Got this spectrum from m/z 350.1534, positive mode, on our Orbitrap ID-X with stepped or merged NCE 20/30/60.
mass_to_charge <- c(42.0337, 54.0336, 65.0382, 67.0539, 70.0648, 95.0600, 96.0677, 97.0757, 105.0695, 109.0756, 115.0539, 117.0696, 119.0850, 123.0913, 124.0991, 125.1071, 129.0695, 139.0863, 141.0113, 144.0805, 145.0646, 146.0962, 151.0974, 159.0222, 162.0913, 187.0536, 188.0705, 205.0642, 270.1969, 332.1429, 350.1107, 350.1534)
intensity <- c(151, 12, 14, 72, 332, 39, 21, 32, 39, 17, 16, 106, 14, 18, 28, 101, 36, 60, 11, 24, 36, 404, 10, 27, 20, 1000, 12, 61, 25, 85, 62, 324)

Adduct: [M+H]+
Neutral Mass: 349.1460
Formula: C17H23N3O3S
Groups: sulfonamide; benzene ring; pyrazole
Smiles: CCn1nc(C)c(S(=O)(=O)NCC2Cc3ccccc3CO2)c1C
